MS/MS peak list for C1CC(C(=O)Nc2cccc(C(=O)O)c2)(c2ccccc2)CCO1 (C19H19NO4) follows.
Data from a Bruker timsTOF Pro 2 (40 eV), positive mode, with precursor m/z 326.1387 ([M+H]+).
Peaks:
Mass;Int.;Ion
79.054;6;C6H7+
83.050;7;C5H7O+
91.055;100;C7H7+
103.055;15;C8H7+
105.035;6;C7H5O+
105.070;64;C8H9+
115.054;33;C9H7+
117.071;58;C9H9+
128.064;9;C10H8+
131.087;86;C10H11+
133.029;38;C8H5O2+
133.065;22;C9H9O+
138.054;7;C7H8NO2+
143.048;13;
143.086;41;C11H11+
161.098;24;C11H13O+
